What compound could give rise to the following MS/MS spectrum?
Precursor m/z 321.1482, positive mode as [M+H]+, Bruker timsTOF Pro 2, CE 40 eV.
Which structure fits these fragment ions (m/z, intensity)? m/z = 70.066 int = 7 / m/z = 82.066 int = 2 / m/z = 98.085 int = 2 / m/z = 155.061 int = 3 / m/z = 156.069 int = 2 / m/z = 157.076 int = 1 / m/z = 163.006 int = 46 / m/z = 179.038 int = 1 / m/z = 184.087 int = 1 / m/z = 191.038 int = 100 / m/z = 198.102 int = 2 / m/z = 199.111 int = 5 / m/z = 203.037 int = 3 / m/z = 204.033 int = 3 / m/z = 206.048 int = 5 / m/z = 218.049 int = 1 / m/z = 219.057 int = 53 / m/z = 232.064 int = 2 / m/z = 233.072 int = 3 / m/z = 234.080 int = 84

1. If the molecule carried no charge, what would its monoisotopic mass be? 320.1404
2. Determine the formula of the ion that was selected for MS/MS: C16H22ClN4O+
3. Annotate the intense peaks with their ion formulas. 234.080 C12H13ClN3+; 191.038 C10H8ClN2+; 163.006 C8H4ClN2+
4. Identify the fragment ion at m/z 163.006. C8H4ClN2+
5. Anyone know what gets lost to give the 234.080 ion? C4H9NO
6. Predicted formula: C16H21ClN4O
7. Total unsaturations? 8
8. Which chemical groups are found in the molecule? amide, tertiary amine, aniline nitrogen, nitrile, benzene ring, piperazine, aryl chloride
9. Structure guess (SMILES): CN(C)C(=O)CCN1CCN(c2ccc(C#N)cc2Cl)CC1
